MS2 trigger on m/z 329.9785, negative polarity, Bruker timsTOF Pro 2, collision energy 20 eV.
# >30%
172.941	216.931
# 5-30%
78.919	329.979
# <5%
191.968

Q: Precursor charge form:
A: [M-H]-
Q: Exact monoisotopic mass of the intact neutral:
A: 330.9855
Q: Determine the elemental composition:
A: C12H11BrFNO4
Q: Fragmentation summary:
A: 172.941 C6H3BrF-, 78.919 Br-
Q: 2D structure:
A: c1(C(=O)N2CCOCC2C(=O)O)cc(F)ccc1Br
